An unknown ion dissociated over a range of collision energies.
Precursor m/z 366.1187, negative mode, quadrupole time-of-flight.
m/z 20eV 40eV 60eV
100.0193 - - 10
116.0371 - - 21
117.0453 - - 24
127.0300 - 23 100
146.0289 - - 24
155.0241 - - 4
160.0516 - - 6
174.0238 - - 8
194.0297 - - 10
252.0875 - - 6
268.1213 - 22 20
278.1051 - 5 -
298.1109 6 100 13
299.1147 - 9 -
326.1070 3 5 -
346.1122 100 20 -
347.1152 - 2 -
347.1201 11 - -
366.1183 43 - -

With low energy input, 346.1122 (C16H14F2N5O2-) is the prominent product ion; with high energy input, 127.0300 (C8H3N2-) is.
{"adduct": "[M-H]-", "formula": "C16H16F3N5O2", "smiles": "CC(NC(=O)c1ccc2c(c1)[nH]c(=O)n2CC(F)(F)F)c1cnn(C)c1"}
